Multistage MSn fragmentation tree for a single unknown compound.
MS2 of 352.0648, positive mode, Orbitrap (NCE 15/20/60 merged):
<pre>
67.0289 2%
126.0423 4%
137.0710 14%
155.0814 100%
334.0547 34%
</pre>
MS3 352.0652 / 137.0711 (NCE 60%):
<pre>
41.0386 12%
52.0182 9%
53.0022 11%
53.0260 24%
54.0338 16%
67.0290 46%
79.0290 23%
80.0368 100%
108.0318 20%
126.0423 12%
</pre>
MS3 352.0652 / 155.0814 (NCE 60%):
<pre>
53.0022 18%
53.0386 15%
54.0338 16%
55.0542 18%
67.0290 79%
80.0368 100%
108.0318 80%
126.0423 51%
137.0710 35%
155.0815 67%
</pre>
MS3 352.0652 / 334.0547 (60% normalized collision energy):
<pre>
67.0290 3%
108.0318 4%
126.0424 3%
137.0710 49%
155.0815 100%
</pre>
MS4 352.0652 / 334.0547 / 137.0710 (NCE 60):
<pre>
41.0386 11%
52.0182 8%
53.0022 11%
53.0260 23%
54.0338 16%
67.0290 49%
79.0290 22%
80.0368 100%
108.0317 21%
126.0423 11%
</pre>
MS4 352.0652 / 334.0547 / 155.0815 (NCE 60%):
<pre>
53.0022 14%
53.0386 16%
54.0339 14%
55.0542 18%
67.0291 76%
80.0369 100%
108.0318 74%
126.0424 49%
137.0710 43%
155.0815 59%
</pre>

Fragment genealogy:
C15H19BrN3O2+, minus C8H10BrNO gives C7H9N2O+
C15H19BrN3O2+, minus H2O gives C15H17BrN3O+, minus C8H8BrN gives C7H9N2O+
{"adduct": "[M+H]+", "formula": "C15H18BrN3O2", "smiles": "CCCc1cc(C(=O)NCC(O)c2cccc(Br)c2)n[nH]1"}
